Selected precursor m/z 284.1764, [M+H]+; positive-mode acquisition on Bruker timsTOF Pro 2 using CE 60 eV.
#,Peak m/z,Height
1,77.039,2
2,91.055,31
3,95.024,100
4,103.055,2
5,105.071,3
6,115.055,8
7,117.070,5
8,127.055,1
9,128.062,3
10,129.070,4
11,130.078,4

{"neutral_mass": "283.1685", "precursor_ion": "C17H22N3O+", "fragments": "130.078 C10H10+; 129.070 C10H9+; 117.070 C9H9+; 115.055 C9H7+; 105.071 C8H9+; 95.024 C4H3N2O+; 91.055 C7H7+", "formula": "C17H21N3O", "rdbe": "9", "groups": "amide, benzene ring, pyrazole", "smiles": "CCn1nccc1C(=O)N1CC(CC)(c2ccccc2)C1"}
